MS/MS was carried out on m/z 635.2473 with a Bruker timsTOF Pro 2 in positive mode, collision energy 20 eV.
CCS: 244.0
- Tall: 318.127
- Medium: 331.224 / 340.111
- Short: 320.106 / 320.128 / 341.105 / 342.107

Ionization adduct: [2M+H]+
What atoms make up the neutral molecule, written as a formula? C16H19N3O2S
